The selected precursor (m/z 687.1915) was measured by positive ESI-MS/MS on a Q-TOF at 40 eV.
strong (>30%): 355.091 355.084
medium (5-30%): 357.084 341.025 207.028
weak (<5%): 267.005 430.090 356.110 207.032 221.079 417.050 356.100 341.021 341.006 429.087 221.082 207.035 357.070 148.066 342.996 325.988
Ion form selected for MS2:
[2M+Na]+
Formula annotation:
C17H17FN2O2S
Give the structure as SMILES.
O=C(Cc1ccccc1F)N1CCN(C(=O)c2ccsc2)CC1
